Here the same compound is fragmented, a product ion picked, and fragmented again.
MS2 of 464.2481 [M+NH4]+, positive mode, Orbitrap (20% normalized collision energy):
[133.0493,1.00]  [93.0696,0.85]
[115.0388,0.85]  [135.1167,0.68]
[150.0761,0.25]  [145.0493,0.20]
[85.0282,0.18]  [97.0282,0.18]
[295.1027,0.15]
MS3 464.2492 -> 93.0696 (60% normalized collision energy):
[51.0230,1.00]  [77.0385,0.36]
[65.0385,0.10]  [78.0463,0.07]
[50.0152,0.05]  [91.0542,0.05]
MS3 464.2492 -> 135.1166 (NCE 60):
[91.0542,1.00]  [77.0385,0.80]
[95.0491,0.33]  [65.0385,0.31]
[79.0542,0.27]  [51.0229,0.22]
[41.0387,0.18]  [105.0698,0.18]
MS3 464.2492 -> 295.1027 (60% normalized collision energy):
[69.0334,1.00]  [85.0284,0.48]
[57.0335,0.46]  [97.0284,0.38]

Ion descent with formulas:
C21H38NO10+ -(C14H29NO10)-> C7H9+
C21H38NO10+ -(C11H23NO10)-> C10H15+
C21H38NO10+ -(C10H19NO)-> C11H19O9+
{"formula": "C21H34O10", "smiles": "CC1(C)C2CC=C(COC3OC(COC4OCC(O)(CO)C4O)C(O)C(O)C3O)C1C2"}
